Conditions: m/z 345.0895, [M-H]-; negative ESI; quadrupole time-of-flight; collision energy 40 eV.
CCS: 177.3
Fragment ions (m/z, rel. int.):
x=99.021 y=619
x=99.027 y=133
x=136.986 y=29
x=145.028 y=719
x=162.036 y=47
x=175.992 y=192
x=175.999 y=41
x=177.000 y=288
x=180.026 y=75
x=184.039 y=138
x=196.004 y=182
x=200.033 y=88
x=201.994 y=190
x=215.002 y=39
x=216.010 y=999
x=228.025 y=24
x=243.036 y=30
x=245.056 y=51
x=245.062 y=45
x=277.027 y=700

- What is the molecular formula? C15H17F3N2O2S
- 2D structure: NC(=O)CNC(=O)c1cc(C(F)(F)F)ccc1SC1CCCC1
